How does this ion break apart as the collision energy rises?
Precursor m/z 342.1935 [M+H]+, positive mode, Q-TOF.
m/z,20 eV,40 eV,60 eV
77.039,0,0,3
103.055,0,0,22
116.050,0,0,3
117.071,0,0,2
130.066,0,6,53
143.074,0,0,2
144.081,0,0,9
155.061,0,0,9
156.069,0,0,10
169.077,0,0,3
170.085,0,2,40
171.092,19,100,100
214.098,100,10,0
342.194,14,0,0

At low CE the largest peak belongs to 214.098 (C12H12N3O+); by high CE, 171.092 (C11H11N2+) is largest.
1. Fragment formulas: 214.098 C12H12N3O+, 171.092 C11H11N2+, 170.085 C11H10N2+, 156.069 C10H8N2+
2. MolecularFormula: C18H23N5O2
3. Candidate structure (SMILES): CC(=O)N1CCN(C(=O)NC(c2ccccc2)c2nccn2C)CC1
